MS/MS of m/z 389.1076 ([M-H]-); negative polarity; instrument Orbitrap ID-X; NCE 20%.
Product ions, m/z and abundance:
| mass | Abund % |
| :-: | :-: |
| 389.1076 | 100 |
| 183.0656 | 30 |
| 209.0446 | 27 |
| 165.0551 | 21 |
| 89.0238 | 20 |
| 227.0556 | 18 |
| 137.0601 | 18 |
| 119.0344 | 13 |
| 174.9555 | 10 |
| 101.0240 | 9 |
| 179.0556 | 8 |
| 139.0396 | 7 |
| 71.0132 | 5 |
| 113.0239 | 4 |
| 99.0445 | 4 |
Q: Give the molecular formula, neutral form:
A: C16H22O11
Q: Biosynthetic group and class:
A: Terpenoids > Monoterpenoids > Iridoids monoterpenoids
Q: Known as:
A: Deacetylasperulosidic acid
Q: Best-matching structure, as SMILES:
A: O=C(O)C1=COC(OC2OC(CO)C(O)C(O)C2O)C2C(CO)=CC(O)C12
Q: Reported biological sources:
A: Paederia scandens, Paederia foetida, Morinda citrifolia and 21 more
